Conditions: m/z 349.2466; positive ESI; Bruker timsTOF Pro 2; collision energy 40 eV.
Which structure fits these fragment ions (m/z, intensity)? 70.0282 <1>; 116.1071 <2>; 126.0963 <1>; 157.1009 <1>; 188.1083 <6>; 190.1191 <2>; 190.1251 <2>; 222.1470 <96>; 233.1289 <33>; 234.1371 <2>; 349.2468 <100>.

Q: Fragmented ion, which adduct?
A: [M+Na]+
Q: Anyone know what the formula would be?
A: C18H34N2O3
Q: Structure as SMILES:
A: CC(NC(=O)N1CCC(OCC2CCCCO2)CC1)C(C)(C)C
